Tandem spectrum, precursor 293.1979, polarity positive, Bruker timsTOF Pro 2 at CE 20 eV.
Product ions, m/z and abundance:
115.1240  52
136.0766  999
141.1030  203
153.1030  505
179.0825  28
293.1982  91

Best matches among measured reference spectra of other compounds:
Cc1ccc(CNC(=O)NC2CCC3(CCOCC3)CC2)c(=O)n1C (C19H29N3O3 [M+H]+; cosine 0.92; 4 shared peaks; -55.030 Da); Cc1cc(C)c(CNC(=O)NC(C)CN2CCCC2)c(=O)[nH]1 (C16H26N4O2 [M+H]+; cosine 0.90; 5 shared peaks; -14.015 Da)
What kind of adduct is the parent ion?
[M+H]+
Neutral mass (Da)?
292.1899
Which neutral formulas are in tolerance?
C12H25FN4O3 (-1.5 ppm), C15H24N4O2 (+2.4 ppm), C14H28O6 (+7.0 ppm), C8H21FN10O (+7.7 ppm), C12H28N4O2S (-9.2 ppm); 10 CHNOPSFCl formulas within 10 ppm
Assigned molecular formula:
C15H24N4O2
Q: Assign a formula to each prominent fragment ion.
153.1030 C8H13N2O+; 141.1030 C7H13N2O+; 136.0766 C8H10NO+
Canonical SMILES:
C1CCC(CNC(=O)NCc2ccc(C)n(C)c2=O)CN1
